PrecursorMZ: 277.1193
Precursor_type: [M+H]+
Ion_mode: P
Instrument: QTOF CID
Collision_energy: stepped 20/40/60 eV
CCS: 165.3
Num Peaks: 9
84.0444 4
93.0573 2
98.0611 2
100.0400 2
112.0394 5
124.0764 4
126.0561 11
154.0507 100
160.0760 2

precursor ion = C14H17N2O4+
fragments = 154.0507 C7H8NO3+; 126.0561 C6H8NO2+; 112.0394 C5H6NO2+
formula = C14H16N2O4
groups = amide, imide, methoxy, benzene ring
smiles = COc1cccc(NC(=O)CCN2C(=O)CCC2=O)c1
